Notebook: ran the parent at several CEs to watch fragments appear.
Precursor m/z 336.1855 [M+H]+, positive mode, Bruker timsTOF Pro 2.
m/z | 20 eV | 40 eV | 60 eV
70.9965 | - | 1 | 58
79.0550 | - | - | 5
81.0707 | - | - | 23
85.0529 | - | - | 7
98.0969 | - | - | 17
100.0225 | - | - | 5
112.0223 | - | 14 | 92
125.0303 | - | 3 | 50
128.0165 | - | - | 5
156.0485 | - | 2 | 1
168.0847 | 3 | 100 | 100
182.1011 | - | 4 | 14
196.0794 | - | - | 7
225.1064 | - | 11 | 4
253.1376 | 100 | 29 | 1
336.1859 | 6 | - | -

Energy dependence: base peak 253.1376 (C13H21N2OS+) at low CE -> 168.0847 (C9H14NS+) at high CE.
Formula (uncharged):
C16H25N5OS
Title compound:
3-(1-methyl-1H-1,2,4-triazol-5-yl)-4-{[2-(3-methylbutyl)-1,3-thiazol-4-yl]methyl}morpholine
Write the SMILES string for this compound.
c1(C2COCCN2Cc2csc(CCC(C)C)n2)ncnn1C
